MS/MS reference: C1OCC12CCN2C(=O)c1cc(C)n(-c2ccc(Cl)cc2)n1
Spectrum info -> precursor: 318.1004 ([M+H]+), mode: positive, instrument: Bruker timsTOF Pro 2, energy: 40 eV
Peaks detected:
260.059  2;
237.044  2;
219.032  100;
218.049  5;
184.064  3;
156.069  13;
155.061  8;
150.011  3
